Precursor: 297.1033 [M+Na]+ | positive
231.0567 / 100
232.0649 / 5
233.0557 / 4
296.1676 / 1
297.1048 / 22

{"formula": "C15H18N2OS", "fragments": "232.0649 C10H13N2NaOS+; 231.0567 C10H12N2NaOS+", "smiles": "O=C(NC(c1nccs1)C1CC1)C1CC2C=CC1C2", "instrument": "Bruker timsTOF Pro 2", "collision_energy": "20 eV", "ccs": "171.6"}
